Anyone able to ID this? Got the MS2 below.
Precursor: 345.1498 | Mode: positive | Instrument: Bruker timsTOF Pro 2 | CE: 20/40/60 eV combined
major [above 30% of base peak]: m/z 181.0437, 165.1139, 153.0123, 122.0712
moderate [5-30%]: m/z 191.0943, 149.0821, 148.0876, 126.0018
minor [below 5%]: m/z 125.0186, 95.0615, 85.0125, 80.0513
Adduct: [M+H]+
Formula: C16H20N6OS
Rdbe: 10
Groups: aniline nitrogen; urea; piperazine; thiazole; pyrimidine
Smiles: O=C(Nc1nc(C2CCC2)cs1)N1CCN(c2ncccn2)CC1
